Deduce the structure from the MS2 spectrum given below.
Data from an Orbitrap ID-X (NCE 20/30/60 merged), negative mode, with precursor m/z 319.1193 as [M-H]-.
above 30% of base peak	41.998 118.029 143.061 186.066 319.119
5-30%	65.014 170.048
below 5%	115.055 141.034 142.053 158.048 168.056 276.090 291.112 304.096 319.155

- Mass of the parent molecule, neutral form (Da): 320.1273
- What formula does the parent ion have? C18H15N4O2-
- Note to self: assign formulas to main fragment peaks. 186.066 C10H8N3O-, 143.061 C9H7N2-, 118.029 C7H4NO-, 65.014 C3HN2-, 41.998 CNO-
- Which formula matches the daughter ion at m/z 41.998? CNO-
- Neutral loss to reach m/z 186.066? C8H7NO
- Any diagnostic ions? 41.998 = cyanate
- What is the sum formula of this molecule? C18H16N4O2
- rdbe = 13
- Identify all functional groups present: amide; methoxy; benzene ring; pyrazole
- Enter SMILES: COc1ccc(C=NNC(=O)c2cc(-c3ccccc3)n[nH]2)cc1
- Molecule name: 5-Phenyl-2H-pyrazole-3-carboxylic acid (4-methoxy-benzylidene)-hydrazide
